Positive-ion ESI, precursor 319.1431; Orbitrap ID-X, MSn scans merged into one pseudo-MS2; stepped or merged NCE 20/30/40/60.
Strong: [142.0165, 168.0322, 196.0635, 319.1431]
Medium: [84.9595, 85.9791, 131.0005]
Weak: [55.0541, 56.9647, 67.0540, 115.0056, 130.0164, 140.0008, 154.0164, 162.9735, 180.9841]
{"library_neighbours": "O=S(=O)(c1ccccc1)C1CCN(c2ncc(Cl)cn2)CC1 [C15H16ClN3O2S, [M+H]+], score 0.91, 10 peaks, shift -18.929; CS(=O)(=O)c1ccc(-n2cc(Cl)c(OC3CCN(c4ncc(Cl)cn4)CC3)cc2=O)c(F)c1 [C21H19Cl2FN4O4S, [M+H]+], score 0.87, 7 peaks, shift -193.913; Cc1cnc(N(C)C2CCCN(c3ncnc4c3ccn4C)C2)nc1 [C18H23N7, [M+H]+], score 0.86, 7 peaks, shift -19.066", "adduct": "[M+H]+", "candidate_formulas": "C15H19ClN6 (-0.5 ppm), C13H23N2O5P (+4.3 ppm), C9H23FN4O5S (-4.7 ppm), C14H23ClF4O (-4.8 ppm); 23 CHNOPSFCl formulas within 5 ppm", "formula": "C15H19ClN6", "fragments": "196.0635 C9H11ClN3+, 168.0322 C7H7ClN3+, 142.0165 C5H5ClN3+, 140.0008 C5H3ClN3+, 55.0541 C4H7+", "smiles": "n1cc(Cl)cnc1N1CCCC(N(C)c2ncc(C)cn2)C1"}
